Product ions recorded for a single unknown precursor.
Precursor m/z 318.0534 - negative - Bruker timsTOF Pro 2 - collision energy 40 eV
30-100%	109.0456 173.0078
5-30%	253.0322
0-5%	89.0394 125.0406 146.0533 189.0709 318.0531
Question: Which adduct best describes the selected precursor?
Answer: [M-H]-
Question: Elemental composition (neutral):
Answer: C12H12F3N3O2S
Question: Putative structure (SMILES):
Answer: Cc1ccc(S(=O)(=O)Nc2cnn(CC(F)F)c2)cc1F
